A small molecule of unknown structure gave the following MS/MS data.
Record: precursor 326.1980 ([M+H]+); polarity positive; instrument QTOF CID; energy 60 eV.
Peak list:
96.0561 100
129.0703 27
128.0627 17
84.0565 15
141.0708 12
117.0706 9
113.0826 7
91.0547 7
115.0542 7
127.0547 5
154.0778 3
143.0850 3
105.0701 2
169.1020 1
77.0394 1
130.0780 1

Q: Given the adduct [M+H]+, what is the neutral mass? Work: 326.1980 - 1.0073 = 325.1907 Da.
Within 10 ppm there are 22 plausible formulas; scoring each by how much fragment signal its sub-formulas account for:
C18H23N5O +1.4 ppm, 100%
C15H24FN5O2 -2.1 ppm, 92%
C16H28N3O2P -3.7 ppm, 92%
C15H27N5OS -8.9 ppm, 92%
C18H28FNOS +9.7 ppm, 90%
The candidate C18H23N5O wins on explained fragment intensity; error +1.4 ppm, RDBE 10.
Identify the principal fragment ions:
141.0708 C11H9+, loss of C7H15N5O
129.0703 C10H9+, loss of C8H15N5O
128.0627 C10H8+, loss of C8H16N5O
96.0561 C4H6N3+, loss of C14H18N2O
84.0565 C3H6N3+, loss of C15H18N2O
Fragment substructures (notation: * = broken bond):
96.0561 *Cc1nc(C)n[nH]1
84.0565 *c1nc(C)n[nH]1
Spectrum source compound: Cc1n[nH]c(CNC(=O)NC2C3CCC2Cc2ccccc2C3)n1, C18H23N5O.
